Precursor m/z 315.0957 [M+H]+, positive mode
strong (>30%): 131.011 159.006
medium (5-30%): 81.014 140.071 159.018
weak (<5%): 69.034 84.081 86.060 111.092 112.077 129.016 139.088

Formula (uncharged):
C14H13F3N2O3
Hallmark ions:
84.081 = tetrahydropyridinium (piperidine type)
RDB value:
8
2D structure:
O=C(NCCN1C(=O)CCCC1=O)c1cc(F)c(F)c(F)c1
Instrument:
Bruker timsTOF Pro 2
CE:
60 eV
Collision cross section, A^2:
166.8
